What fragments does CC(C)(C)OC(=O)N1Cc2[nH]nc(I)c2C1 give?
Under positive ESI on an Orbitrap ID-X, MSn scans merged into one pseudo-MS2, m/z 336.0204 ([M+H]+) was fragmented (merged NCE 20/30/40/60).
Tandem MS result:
strong (>30%): 279.9577 [C6H7IN3O2+] 235.9677 [C5H7IN3+] 206.9413 [C4H4IN2+]
medium (5-30%): 81.0446 [C4H5N2+] 53.0259 [C3H3N+] 79.0290 [C4H3N2+] 80.0368 [C4H4N2+] 135.0916
